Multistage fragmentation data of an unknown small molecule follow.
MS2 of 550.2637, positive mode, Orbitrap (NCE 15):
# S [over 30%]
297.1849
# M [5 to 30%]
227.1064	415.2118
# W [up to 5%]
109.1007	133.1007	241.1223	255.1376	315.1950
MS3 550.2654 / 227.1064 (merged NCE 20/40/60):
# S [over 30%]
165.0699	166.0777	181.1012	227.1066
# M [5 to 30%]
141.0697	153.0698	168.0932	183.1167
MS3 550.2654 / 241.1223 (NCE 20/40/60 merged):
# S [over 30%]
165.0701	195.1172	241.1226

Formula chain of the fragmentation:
C28H40NO10+, minus C13H25NO8 gives C15H15O2+
C28H40NO10+, minus C12H23NO8 gives C16H17O2+
1. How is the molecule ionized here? [M+NH4]+
2. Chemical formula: C28H36O10
3. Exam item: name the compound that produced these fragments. Dehydroandrographolide succinate
4. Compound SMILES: C=C1CCC2C(C)(COC(=O)CCC(=O)O)C(OC(=O)CCC(=O)O)CCC2(C)C1C=CC1=CCOC1=O
